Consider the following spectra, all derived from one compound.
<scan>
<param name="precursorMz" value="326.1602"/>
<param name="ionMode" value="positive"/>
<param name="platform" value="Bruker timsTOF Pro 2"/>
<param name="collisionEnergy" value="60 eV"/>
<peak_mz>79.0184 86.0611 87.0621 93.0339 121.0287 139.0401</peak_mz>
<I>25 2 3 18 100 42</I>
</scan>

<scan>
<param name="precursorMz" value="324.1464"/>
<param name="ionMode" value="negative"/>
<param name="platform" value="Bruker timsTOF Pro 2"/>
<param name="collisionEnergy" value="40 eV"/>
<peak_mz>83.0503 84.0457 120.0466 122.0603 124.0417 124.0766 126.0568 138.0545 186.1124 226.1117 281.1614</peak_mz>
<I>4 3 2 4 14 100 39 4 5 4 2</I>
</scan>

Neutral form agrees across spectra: 325.1529 from 326.1602 as [M+H]+, 325.1537 from 324.1464 as [M-H]-.
Question: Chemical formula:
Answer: C16H23NO6
Question: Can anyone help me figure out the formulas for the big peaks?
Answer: from the [M+H]+ precursor, 139.0401 C7H7O3+; 121.0287 C7H5O2+; 93.0339 C6H5O+; 79.0184 C5H3O+
Question: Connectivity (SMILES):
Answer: Cc1oc(CN(C)C(=O)C(C)OCC2CCCO2)cc1C(=O)O
